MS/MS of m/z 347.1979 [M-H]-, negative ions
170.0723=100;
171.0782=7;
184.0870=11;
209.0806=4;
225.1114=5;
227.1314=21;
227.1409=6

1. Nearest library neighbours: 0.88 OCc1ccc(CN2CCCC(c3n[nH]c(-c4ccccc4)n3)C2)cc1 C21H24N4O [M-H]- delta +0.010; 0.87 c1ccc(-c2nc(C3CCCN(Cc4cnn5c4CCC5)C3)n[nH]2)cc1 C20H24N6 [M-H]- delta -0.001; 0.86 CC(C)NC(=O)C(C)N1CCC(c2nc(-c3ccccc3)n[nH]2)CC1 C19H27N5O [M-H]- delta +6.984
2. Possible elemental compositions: C16H29FN2O5 (-2.5 ppm), C20H24N6 (-3.1 ppm), C10H27F3N8S (+5.8 ppm); 30 CHNOPSFCl formulas within 10 ppm
3. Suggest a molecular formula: C20H24N6
4. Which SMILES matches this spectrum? N1(Cc2cnn3c2CCC3)CCC(c2nc(-c3ccccc3)n[nH]2)CC1
5. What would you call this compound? 4-(3-phenyl-1H-1,2,4-triazol-5-yl)-1-({4H,5H,6H-pyrrolo[1,2-b]pyrazol-3-yl}methyl)piperidine
6. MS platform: Bruker timsTOF Pro 2
7. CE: 60 eV
8. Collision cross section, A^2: 216.6
